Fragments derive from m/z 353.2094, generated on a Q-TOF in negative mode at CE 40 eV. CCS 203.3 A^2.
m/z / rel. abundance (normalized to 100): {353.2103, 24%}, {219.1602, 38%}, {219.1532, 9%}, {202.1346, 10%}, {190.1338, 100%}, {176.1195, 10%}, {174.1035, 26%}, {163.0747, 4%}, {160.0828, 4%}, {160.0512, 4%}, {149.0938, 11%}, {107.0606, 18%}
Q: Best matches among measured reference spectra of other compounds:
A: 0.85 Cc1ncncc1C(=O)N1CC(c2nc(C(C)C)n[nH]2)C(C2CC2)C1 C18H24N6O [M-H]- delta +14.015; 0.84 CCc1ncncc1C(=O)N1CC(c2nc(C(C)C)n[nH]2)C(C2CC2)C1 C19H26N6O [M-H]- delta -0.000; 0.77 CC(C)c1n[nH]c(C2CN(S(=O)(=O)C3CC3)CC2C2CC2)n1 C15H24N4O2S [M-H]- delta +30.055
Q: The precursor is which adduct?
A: [M-H]-
Q: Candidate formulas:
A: C19H26N6O (-0.4 ppm), C16H35O6P (-1.3 ppm), C18H36ClFOS (+2.1 ppm), C17H31N4O2P (-5.0 ppm); 33 CHNOPSFCl formulas within 10 ppm
Q: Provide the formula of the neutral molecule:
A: C19H26N6O
Q: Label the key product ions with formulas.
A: 219.1602 C12H19N4-; 190.1338 C11H16N3-; 174.1035 C10H12N3-
Q: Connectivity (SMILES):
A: Cc1ncc(C(=O)N2CC(c3nc(C(C)C)n[nH]3)C(C3CC3)C2)c(C)n1
